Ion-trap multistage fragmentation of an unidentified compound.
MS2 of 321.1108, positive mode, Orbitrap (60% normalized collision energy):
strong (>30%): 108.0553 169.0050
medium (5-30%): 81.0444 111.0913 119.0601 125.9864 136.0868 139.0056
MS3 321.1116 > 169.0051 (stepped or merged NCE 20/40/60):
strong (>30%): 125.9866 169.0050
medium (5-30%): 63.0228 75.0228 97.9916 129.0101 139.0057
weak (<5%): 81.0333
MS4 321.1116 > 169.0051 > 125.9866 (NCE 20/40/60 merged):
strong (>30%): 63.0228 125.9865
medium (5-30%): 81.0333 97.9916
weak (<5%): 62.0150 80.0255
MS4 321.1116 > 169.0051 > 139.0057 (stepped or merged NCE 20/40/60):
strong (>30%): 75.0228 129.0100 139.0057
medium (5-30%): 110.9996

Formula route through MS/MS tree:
C15H18ClN4O2+ -(C7H12N4)-> C8H6ClO2+ -(C2H3O)-> C6H3ClO+
{"adduct": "[M+H]+", "formula": "C15H17ClN4O2", "smiles": "CCn1ncc(C=NNC(=O)c2cc(Cl)ccc2OC)c1C"}
